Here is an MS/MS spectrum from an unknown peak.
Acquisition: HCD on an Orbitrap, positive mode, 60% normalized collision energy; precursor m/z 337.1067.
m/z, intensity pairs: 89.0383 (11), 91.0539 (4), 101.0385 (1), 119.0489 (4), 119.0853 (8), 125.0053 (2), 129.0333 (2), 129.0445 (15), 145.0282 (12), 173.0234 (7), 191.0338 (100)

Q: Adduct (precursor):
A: [M+H]+
Q: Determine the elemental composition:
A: C20H16O5
Q: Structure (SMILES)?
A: Cc1ccc(C(=O)COC(=O)c2cc3ccccc3oc2=O)cc1C
Q: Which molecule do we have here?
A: 2-(3,4-dimethylphenyl)-2-oxoethyl 2-oxo-2H-chromene-3-carboxylate
